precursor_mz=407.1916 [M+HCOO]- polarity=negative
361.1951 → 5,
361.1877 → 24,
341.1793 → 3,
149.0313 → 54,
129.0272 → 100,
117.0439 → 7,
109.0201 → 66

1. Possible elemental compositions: C16H25F3N4O2 (+1.2 ppm), C9H22F4N10O (+5.5 ppm), C13H26N6O6 (+5.6 ppm); 45 CHNOPSFCl formulas within 10 ppm
2. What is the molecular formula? C16H25F3N4O2
3. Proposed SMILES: N1(C(CNC(=O)c2cnn(CC(F)(F)F)c2)CC(C)C)CCOCC1
4. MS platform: Bruker timsTOF Pro 2
5. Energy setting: 40 eV
6. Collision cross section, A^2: 194.6
